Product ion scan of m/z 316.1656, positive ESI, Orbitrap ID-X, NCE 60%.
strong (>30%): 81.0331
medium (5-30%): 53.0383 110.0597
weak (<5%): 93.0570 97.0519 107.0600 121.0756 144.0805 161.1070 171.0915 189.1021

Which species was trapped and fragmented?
[M+H]+
Uncharged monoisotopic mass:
315.1583
Possible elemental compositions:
C17H21N3O3 (+0.1 ppm), C14H25ClF3NO (+2.1 ppm), C10H21N9OS (-2.1 ppm), C14H22FN3O4 (-3.5 ppm); 16 CHNOPSFCl formulas within 5 ppm
Empirical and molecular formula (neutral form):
C17H21N3O3
Assign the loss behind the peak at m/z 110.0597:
C11H14N2O2
Identify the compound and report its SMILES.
O=C(NC1CCOCC1)N(Cc1ccccn1)Cc1ccco1
